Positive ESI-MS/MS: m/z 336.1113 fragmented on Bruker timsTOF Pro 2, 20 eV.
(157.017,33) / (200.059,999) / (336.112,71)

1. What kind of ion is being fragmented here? [M+H]+
2. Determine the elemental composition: C16H18ClN3O3
3. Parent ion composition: C16H19ClN3O3+
4. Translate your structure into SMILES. COc1ccc2c(c1)CN(C(=O)c1nn(C)c(C)c1Cl)CCO2
